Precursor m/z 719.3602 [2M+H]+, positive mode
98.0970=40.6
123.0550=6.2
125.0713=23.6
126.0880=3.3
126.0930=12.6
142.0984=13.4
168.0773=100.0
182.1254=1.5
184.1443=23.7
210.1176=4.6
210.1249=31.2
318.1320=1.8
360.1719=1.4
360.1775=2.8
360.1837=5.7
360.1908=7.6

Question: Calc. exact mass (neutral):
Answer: 359.1758
Question: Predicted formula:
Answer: C18H22FN5O2
Question: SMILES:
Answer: CC(C)N1C(=O)NC2CN(C(=O)NCc3ccc(C#N)c(F)c3)CCC21
Question: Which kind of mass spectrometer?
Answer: Bruker timsTOF Pro 2
Question: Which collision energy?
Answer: 60 eV
Question: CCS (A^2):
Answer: 240.5
